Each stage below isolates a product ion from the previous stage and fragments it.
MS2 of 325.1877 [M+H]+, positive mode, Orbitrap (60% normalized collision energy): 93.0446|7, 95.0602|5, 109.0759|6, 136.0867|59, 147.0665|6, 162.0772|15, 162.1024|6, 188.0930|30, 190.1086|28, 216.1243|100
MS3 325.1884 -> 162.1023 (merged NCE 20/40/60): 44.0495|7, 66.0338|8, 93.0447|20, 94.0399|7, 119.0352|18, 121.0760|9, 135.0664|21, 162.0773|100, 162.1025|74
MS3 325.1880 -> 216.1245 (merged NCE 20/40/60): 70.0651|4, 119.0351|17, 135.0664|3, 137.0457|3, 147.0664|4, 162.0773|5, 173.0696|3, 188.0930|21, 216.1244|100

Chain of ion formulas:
C16H21N8+ -(C7H9N5)-> C9H12N3+
C16H21N8+ -(C5H7N3)-> C11H14N5+
Formula	C16H20N8
Smiles	CCn1cnc2c(N3CCN(c4ccnc(C)n4)CC3)ncnc21
